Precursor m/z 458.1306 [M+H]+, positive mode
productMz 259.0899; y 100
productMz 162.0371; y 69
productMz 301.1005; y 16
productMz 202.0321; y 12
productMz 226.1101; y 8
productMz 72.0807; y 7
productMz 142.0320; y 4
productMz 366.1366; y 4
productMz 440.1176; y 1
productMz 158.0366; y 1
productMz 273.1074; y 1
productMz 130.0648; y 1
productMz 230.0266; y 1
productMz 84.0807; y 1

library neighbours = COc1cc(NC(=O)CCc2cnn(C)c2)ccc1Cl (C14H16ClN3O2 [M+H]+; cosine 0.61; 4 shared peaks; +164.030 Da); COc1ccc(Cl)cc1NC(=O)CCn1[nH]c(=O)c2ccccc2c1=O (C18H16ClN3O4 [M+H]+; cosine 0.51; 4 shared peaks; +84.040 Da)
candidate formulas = C19H25FN3O5PS (-0.7 ppm), C23H24ClN3O3S (+1.4 ppm), C22H29Cl2NO3S (-2.6 ppm), C18H24N3O9P (-3.7 ppm), C16H27NO12S (-4.5 ppm); 147 CHNOPSFCl formulas within 5 ppm
formula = C23H24ClN3O3S
fragments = 301.1005 C16H17N2O2S+, 259.0899 C14H15N2OS+, 162.0371 C9H8NS+
smiles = COc1ccc(Cl)cc1NC(=O)CSc1cn(CC(=O)N2CCCC2)c2ccccc12
instrument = Orbitrap ID-X
collision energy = 30% (normalized)
